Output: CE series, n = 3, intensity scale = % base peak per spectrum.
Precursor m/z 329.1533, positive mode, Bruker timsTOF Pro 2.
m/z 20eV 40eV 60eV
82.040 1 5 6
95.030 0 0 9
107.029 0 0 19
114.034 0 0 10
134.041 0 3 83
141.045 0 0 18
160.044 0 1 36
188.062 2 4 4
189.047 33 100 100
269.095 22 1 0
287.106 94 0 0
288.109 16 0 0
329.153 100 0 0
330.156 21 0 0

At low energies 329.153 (C16H18FN6O+) dominates the spectrum; 189.047 (C10H6FN2O+) does so at high energies.
{"adduct": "[M+H]+", "fragments": "287.106 C13H12FN6O+, 269.095 C13H10FN6+, 189.047 C10H6FN2O+, 160.044 C9H5FN2+, 141.045 C9H5N2+", "formula": "C16H17FN6O", "smiles": "CC(C)n1cnnc1CNC(=O)c1ccn(-c2cccc(F)c2)n1"}
